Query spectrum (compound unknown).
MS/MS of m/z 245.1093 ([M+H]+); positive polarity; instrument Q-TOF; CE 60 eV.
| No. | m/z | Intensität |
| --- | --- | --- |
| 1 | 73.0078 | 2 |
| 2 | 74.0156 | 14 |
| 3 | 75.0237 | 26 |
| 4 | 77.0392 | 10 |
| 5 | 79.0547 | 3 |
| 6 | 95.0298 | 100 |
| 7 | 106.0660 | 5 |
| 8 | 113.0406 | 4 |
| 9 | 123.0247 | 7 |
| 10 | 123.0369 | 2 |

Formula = C14H13FN2O
Smiles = Cc1cccnc1CNC(=O)c1cccc(F)c1
Name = 3-fluoro-N-[(3-methylpyridin-2-yl)methyl]benzamide
